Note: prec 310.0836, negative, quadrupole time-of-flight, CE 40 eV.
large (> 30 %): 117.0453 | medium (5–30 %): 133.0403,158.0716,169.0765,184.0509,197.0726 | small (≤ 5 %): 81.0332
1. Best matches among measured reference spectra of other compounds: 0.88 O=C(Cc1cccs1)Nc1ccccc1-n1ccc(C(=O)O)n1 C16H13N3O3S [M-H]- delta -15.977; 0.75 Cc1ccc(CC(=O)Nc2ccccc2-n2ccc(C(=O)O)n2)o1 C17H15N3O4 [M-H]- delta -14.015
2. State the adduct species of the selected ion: [M-H]-
3. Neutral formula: C16H13N3O4
4. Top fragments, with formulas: 184.0509 C10H6N3O-, 158.0716 C9H8N3-, 81.0332 C5H5O-
5. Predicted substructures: carboxylic acid; amide; benzene ring; furan; pyrazole
6. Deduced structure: Cc1occc1C(=O)Nc1ccccc1-n1ccc(C(=O)O)n1
